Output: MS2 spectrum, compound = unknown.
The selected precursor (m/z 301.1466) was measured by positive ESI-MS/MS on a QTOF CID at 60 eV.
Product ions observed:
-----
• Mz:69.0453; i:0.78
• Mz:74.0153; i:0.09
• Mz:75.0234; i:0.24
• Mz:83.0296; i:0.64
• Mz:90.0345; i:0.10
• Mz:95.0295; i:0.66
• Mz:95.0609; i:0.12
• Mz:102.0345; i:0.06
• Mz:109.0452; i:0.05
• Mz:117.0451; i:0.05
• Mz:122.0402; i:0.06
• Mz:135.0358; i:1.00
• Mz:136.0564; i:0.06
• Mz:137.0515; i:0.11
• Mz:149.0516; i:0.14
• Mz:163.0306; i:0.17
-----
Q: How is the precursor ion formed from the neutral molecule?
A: [M+H]+
Q: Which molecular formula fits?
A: C16H17FN4O
Q: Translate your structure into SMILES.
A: CC(C)CC(c1nc(-c2ccccc2F)no1)n1ccnc1
